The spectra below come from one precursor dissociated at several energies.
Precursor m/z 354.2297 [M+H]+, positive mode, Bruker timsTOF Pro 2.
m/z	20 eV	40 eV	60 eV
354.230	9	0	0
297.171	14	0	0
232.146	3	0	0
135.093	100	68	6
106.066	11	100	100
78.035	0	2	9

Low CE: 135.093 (C8H11N2+) most intense. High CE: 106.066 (C7H8N+) most intense.
{"fragments": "297.171 C17H21N4O+; 135.093 C8H11N2+; 106.066 C7H8N+", "formula": "C20H27N5O", "smiles": "CC(NCC1CCC(=O)N(C2CC2)C1c1cnn(C)c1)c1ccccn1"}
